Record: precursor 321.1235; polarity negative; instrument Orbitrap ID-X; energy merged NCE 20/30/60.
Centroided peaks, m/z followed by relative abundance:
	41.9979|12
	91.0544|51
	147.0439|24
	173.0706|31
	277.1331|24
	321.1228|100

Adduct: [M-H]-
Formula: C19H18N2O3
Smiles: Cn1ccc2cc(C(=O)NC(Cc3ccccc3)C(=O)O)ccc21
Name: EiM08-36796
